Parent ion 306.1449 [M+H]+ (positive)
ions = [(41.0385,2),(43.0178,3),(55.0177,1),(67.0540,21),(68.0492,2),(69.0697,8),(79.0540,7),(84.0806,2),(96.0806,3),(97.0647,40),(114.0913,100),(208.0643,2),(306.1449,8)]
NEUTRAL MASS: 305.1376
CANDIDATE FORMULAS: C15H19N3O4 (+0.2 ppm), C7H21ClFN7O3 (-0.7 ppm), C15H25ClFNS (-1.3 ppm), C12H23ClF3NO2 (+2.2 ppm); 15 CHNOPSFCl formulas within 5 ppm
FORMULA: C15H19N3O4
FRAGMENTS: 114.0913 C6H12NO+, 97.0647 C6H9O+, 79.0540 C6H7+, 69.0697 C5H9+, 67.0540 C5H7+, 43.0178 C2H3O+
RDBE: 8
GROUPS: amide, lactam, primary amine, benzene ring
SMILES: NC(C(=O)Nc1ccc2c(c1)OCC(=O)N2)C1CCOCC1
INSTRUMENT: Orbitrap ID-X
COLLISION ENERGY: NCE 20/30/60 merged
